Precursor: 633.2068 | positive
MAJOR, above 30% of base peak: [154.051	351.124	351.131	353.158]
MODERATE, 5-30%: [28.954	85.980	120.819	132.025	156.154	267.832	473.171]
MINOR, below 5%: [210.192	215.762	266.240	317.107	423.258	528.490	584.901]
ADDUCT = [2M+Na]+
FORMULA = C16H19NO3S
SMILES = CCS(=O)(=O)c1ccccc1NCc1ccccc1CO
INSTRUMENT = Bruker timsTOF Pro 2
COLLISION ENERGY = 40 eV
CCS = 281.4
